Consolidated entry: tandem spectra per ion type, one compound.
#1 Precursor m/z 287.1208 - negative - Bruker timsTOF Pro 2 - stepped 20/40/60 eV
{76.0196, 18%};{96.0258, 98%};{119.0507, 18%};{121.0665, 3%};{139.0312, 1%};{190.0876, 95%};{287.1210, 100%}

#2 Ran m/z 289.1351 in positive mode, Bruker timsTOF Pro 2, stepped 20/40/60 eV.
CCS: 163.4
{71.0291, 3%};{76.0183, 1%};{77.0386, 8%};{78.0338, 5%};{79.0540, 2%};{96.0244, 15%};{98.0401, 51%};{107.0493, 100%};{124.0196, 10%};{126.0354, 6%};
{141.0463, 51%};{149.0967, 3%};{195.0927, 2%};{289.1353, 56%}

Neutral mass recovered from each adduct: 288.1281 from 287.1208 as [M-H]-; 288.1278 from 289.1351 as [M+H]+.
Formula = C16H17FN2O2
Fragments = from the [M-H]- precursor, 190.0876 C11H12NO2-; 119.0507 C8H7O-; 96.0258 C5H3FN-; 76.0196 C5H2N-
Smiles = CC(CCc1ccc(O)cc1)NC(=O)c1cncc(F)c1
